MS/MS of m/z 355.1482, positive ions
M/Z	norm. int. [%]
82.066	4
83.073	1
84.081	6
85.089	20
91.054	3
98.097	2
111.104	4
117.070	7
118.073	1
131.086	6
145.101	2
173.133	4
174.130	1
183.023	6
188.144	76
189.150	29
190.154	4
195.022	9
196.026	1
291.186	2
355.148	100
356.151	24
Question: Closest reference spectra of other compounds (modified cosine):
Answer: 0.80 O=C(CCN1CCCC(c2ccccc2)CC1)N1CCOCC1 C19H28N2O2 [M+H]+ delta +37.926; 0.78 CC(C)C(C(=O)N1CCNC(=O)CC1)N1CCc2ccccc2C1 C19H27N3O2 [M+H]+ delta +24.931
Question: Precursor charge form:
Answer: [M+H]+
Question: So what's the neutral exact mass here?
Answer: 354.1402
Question: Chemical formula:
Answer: C20H22N2O2S
Question: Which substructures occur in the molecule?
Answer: nitrile; sulfonamide; benzene ring; piperidine
Question: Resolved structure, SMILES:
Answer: N#Cc1ccccc1S(=O)(=O)N1CCC(CCc2ccccc2)CC1
Question: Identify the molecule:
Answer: 2-{[4-(2-phenylethyl)piperidin-1-yl]sulfonyl}benzonitrile
Question: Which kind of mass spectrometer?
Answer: Bruker timsTOF Pro 2
Question: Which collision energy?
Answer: 20 eV
Question: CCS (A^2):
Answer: 184.5
